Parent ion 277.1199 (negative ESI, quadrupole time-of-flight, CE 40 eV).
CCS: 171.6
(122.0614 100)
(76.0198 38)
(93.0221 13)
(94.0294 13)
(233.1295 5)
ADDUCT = [M-H]-
NEUTRAL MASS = 278.1267
FORMULA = C14H18N2O4
GROUPS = carboxylic acid, amide, pyridine, piperidine
SMILES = CCOc1ccc(C(=O)N2CCCC(C(=O)O)C2)cn1
